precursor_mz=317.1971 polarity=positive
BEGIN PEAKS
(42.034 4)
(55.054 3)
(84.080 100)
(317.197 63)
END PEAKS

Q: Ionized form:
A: [M+H]+
Q: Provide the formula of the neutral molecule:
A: C17H24N4O2
Q: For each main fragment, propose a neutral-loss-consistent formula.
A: 84.080 C5H10N+; 55.054 C4H7+; 42.034 C2H4N+
Q: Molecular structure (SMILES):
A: Cc1cccc(C(=O)N2CCN(C(=O)CN3CCCC3)CC2)n1
Q: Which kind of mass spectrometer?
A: Orbitrap ID-X, MSn scans merged into one pseudo-MS2
Q: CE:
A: NCE 15/20/30/40/60 merged
